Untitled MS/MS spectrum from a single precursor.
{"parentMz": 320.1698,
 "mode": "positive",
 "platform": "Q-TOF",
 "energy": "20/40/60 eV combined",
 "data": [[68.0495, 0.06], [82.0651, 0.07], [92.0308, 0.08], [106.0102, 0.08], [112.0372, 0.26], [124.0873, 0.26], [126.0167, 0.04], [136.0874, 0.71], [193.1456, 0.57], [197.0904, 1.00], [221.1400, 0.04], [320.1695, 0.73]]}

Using [M+H]+, the arithmetic 320.1698 - 1.0073 gives 319.1625 Da for M.
22 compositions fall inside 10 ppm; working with C13H20F3N5O (+1.7 ppm; RDBE 5).
Candidate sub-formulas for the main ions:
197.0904 C7H12F3N2O+, loss of C6H9N3
136.0874 C7H10N3+, loss of C6H11F3N2O
124.0873 C6H10N3+, loss of C7H11F3N2O
112.0372 C3H5F3N+, loss of C10H16N4O
106.0102 C3H2F2NO+, loss of C10H19FN4
92.0308 C3H4F2N+, loss of C10H17FN4O
82.0651 C5H8N+, loss of C8H13F3N4O
Cleaved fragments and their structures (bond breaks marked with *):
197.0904 *CN(C)C(C)C(=O)NCC(F)(F)F
136.0874 *Cc1nnc(C2CC2)n1C
124.0873 *c1nnc(C2CC2)n1C
Compound: 2-{[(5-cyclopropyl-4-methyl-4H-1,2,4-triazol-3-yl)methyl](methyl)amino}-N-(2,2,2-trifluoroethyl)propanamide. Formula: C13H20F3N5O. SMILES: CC(C(=O)NCC(F)(F)F)N(C)Cc1nnc(C2CC2)n1C.
